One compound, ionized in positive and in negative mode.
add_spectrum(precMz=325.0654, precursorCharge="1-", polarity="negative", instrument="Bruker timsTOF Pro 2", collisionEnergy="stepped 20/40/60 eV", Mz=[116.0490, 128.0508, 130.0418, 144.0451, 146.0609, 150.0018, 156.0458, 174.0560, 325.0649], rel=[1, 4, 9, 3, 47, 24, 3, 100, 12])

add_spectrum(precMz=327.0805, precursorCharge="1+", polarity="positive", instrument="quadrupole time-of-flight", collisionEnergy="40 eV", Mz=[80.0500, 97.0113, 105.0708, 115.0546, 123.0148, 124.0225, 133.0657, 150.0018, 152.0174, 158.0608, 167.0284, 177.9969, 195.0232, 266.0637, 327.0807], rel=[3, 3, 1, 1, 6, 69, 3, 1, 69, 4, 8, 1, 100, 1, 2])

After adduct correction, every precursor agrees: 326.0727 from 325.0654 as [M-H]-; 326.0732 from 327.0805 as [M+H]+.
- Neutral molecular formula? C17H14N2O3S
- Assign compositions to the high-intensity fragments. from the [M-H]- precursor, 174.0560 C10H8NO2-, 150.0018 C7H4NOS-, 146.0609 C9H8NO-, 130.0418 C9H6O-, 128.0508 C9H6N-
- Candidate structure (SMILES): O=C(NC1c2ccccc2CC1O)c1cnc(-c2ccco2)s1
- What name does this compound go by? 2-(furan-2-yl)-N-[(1S,2R)-2-hydroxy-2,3-dihydro-1H-inden-1-yl]-1,3-thiazole-5-carboxamide
